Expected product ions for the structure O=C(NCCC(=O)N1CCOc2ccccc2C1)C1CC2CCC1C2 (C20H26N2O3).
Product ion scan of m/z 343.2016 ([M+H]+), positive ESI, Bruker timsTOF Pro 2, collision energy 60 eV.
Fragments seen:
| m/z | rel. int. |
|---|---|
| 95.086 | 100 |
| 67.054 | 9 |
| 123.081 | 7 |
| 133.065 | 7 |
| 86.060 | 6 |
| 105.070 | 6 |
| 93.070 | 5 |
| 98.060 | 5 |
| 150.092 | 4 |
| 204.102 | 3 |
| 107.050 | 2 |
| 174.091 | 2 |
